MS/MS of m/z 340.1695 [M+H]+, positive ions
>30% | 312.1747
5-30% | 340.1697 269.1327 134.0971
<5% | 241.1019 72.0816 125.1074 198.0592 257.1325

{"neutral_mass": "339.1617", "formula": "C16H25N3O3S", "fragments": "312.1747 C15H26N3O2S+, 269.1327 C13H21N2O2S+, 241.1019 C11H17N2O2S+, 134.0971 C9H12N+", "name": "(3R)-4-[3-(dimethylamino)-4-methylbenzenesulfonyl]-3-ethyl-1,4-diazepan-2-one", "smiles": "CCC1C(=O)NCCCN1S(=O)(=O)c1ccc(C)c(N(C)C)c1", "instrument": "Bruker timsTOF Pro 2", "collision_energy": "20 eV", "ccs": "177.8"}
